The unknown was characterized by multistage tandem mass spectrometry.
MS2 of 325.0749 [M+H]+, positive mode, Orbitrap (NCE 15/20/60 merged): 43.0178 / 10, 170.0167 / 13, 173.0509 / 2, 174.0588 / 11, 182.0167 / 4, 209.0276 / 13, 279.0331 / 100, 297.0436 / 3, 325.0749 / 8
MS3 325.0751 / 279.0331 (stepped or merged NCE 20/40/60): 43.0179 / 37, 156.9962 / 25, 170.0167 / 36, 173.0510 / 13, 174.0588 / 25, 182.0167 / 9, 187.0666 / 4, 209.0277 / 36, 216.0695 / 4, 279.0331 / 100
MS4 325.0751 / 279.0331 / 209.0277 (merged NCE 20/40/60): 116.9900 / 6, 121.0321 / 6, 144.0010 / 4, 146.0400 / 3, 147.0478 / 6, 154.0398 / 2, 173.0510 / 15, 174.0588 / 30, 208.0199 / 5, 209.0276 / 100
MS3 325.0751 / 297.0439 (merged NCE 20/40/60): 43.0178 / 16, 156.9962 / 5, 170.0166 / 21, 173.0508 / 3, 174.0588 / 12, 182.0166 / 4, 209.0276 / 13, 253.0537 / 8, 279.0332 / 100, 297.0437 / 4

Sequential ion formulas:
C15H15ClFN2O3+, minus C2H6O gives C13H9ClFN2O2+, minus C3H2O2 gives C10H7ClFN2+
C15H15ClFN2O3+, minus C2H4 gives C13H11ClFN2O3+
Composition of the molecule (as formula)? C15H14ClFN2O3
Which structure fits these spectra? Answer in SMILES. CCOC(=O)c1nn(-c2ccc(F)cc2Cl)c(C)c1C(C)=O
